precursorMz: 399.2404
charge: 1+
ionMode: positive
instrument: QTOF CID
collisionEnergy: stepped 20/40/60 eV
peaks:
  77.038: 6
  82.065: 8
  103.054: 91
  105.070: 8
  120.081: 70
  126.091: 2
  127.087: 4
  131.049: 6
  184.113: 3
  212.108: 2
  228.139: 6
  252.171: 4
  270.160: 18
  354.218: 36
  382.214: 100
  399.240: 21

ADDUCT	[M+H]+
NEUTRAL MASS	398.2318
FRAGMENTS	382.214 C22H28N3O3+; 354.218 C21H28N3O2+; 270.160 C16H20N3O+; 228.139 C15H18NO+; 120.081 C8H10N+; 105.070 C8H9+; 103.054 C8H7+; 82.065 C5H8N+
NEUTRAL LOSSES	H3N (ammonia) to 382.214; CH3NO (formamide (or NH3 + CO)) to 354.218
DIAGNOSTIC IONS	77.038 = phenyl
FORMULA	C22H30N4O3
RDBE	10
GROUPS	amide; primary amine; benzene ring; piperidine
SMILES	CC(N)(C(=O)N1CCC(Cc2nc(C3CCOCC3)no2)CC1)c1ccccc1
